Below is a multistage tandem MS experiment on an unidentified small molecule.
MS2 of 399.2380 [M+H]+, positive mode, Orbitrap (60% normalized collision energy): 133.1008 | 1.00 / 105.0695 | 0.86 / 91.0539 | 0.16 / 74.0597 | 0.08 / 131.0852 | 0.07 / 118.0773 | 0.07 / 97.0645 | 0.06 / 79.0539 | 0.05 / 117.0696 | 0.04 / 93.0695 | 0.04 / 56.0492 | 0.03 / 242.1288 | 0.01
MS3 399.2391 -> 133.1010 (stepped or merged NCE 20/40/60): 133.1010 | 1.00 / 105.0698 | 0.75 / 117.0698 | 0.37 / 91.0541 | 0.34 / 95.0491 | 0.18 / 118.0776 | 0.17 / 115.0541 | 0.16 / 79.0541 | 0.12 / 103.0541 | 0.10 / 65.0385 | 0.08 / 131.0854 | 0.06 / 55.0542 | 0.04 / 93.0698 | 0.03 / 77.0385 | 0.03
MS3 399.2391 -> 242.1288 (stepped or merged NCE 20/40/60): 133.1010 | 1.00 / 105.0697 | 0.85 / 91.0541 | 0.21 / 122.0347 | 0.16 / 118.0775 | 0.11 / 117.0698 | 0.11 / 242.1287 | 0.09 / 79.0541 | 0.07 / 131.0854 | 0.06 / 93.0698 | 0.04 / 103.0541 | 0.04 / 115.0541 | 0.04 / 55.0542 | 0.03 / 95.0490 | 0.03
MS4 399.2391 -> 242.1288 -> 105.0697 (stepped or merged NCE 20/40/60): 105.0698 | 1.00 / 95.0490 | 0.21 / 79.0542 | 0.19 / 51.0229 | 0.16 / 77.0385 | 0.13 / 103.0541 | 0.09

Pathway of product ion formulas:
C22H31N4O3+ -(C12H18N4O3)-> C10H13+
C22H31N4O3+ -(C8H15NO2)-> C14H16N3O+ -(C6H7N3O)-> C8H9+
What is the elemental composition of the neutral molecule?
C22H30N4O3
Give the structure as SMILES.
CC(C)c1ccc(Cn2nccc2NC(=O)N2CCOC3(CCCOC3)C2)cc1
